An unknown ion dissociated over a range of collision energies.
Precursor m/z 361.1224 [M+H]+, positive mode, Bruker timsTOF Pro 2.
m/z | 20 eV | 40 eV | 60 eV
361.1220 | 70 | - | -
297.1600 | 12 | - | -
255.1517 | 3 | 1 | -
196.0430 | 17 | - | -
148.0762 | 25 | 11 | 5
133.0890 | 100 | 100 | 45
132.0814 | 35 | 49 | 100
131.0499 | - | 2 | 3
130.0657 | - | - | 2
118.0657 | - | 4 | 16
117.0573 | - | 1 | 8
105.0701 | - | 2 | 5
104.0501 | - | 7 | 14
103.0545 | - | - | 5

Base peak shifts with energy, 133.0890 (C9H11N+) first, then 132.0814 (C9H10N+) at the top of the ramp.
- Elemental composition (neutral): C18H20N2O4S
- Report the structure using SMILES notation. COc1ccc(NC(C)=O)cc1S(=O)(=O)N1CCCc2ccccc21
